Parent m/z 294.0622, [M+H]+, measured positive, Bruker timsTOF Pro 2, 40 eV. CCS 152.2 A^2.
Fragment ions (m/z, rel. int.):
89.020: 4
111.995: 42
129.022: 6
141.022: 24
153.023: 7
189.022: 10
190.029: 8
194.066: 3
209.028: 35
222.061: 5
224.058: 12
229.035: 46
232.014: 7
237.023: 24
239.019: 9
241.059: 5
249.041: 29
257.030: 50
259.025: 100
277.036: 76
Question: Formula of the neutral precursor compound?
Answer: C11H11ClF3N3O
Question: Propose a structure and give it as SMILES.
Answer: C1C(C(F)(F)F)C(C(N)=O)CN1c1ncccc1Cl
